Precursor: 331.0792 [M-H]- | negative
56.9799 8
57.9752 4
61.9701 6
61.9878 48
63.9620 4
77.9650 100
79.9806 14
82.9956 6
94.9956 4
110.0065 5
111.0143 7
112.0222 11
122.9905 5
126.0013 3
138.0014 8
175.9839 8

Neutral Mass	332.0864
Formula	C13H20N2O4S2
Precursor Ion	C13H19N2O4S2-
Smiles	Cc1cc(S(N)(=O)=O)sc1C(=O)N(C)CC1CCCOC1
Name	N,3-dimethyl-N-[(oxan-3-yl)methyl]-5-sulfamoylthiophene-2-carboxamide
Instrument	Orbitrap ID-X
Collision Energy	NCE 60
